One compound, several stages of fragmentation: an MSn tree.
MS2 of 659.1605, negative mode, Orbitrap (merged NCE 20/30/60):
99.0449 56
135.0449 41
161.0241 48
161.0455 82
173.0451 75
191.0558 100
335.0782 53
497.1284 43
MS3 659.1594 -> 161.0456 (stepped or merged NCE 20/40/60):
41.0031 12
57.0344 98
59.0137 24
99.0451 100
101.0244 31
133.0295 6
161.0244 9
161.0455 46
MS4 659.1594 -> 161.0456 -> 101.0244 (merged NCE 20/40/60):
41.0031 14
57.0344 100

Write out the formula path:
C31H31O16- -(C25H22O11)-> C6H9O5- -(C2H4O2)-> C4H5O3-
1. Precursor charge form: [M-H]-
2. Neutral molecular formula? C31H32O16
3. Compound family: Carboxylic acids and derivatives / Pentacarboxylic acids and derivatives
4. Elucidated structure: CC(O)(CC(=O)O)CC(=O)OC1C(OC(=O)C=Cc2ccc(O)c(O)c2)CC(O)(C(=O)O)CC1OC(=O)C=Cc1ccc(O)c(O)c1
